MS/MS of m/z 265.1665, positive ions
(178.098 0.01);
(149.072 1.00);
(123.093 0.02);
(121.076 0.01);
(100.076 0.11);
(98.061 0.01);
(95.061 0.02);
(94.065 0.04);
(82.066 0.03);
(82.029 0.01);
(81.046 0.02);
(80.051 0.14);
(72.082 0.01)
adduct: [M+H]+
neutral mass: 264.1586
candidate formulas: C13H20N4O2 (+2.3 ppm), C13H28OS2 (+4.0 ppm), C12H24O6 (+7.3 ppm); 7 CHNOPSFCl formulas within 10 ppm
formula: C13H20N4O2
precursor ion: C13H21N4O2+
fragments: 149.072 C8H9N2O+, 100.076 C5H10NO+, 80.051 C5H6N+
smiles: c1(C(=O)NCC2CNCCO2)cc(C2CC2)n(C)n1
instrument: Bruker timsTOF Pro 2
collision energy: 40 eV
ccs: 170.8
